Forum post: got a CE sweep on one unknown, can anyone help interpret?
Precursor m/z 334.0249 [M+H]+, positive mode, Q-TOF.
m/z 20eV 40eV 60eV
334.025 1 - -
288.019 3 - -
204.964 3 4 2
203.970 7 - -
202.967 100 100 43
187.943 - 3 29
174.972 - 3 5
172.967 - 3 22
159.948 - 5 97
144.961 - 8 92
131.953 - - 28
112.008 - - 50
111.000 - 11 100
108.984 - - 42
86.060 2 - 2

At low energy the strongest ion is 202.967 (C8H5Cl2O2+), but at high energy 111.000 (C6H4Cl+) outgrows it.
{"fragments": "202.967 C8H5Cl2O2+, 187.943 C7H2Cl2O2+, 159.948 C6H2Cl2O+, 144.961 C6H3Cl2+, 131.953 C5H2Cl2+, 112.008 C6H5Cl+, 111.000 C6H4Cl+, 108.984 C6H2Cl+", "formula": "C13H13Cl2NO5", "smiles": "COc1c(Cl)cc(C(=O)N2CCOCC2C(=O)O)cc1Cl"}
